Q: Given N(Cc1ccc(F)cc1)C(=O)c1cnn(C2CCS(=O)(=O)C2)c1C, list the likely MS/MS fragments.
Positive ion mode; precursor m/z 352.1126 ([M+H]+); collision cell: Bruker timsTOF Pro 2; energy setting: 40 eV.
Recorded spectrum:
[
109.0447=100 C7H6F+
119.0165=23 C4H7O2S+
227.0496=6
234.1021=3 C15H12N3+
83.0286=2
]
Ion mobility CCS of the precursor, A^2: 189.7
